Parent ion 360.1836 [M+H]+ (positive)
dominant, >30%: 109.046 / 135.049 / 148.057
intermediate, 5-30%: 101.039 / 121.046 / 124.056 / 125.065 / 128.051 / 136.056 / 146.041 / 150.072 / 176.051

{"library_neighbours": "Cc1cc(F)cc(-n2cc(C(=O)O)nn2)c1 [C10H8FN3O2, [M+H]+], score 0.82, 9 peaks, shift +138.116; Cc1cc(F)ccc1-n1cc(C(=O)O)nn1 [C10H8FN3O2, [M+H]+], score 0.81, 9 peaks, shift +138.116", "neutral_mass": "359.1758", "candidate_formulas": "C15H31F2NO2S2 (-0.3 ppm), C18H22FN5O2 (+1.6 ppm), C15H32ClFNO3P (-8.1 ppm), C16H30N3O2PS (-9.2 ppm); 52 CHNOPSFCl formulas within 10 ppm", "formula": "C18H22FN5O2", "fragments": "109.046 C7H6F+", "name": "N-[(4-cyclopropylmorpholin-2-yl)methyl]-1-(4-fluoro-2-methylphenyl)-1H-1,2,3-triazole-4-carboxamide", "smiles": "Cc1cc(F)ccc1-n1cc(C(=O)NCC2CN(C3CC3)CCO2)nn1", "instrument": "Bruker timsTOF Pro 2", "collision_energy": "60 eV", "ccs": "196.6"}
